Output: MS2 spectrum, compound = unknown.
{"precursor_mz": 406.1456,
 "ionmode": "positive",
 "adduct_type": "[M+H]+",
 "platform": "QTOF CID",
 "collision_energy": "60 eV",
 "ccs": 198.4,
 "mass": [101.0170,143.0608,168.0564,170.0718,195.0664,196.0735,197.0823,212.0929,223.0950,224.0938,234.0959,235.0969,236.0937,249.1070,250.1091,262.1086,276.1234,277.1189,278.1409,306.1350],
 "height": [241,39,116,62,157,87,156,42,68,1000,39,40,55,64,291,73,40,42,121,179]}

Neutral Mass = 405.1372
Precursor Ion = C20H20N7OS+
Fragments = 306.1350 C17H16N5O+, 250.1091 C14H12N5+, 224.0938 C12H10N5+, 195.0664 C11H7N4+, 101.0170 C3H5N2S+
Formula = C20H19N7OS
Rdbe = 15
Groups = amide, aniline nitrogen, benzene ring, piperidine, pyrazole, thiazole, pyrimidine
Smiles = n1cnc2c(cnn2-c2ccccc2)c1N1CCC(C(=O)Nc2nccs2)CC1
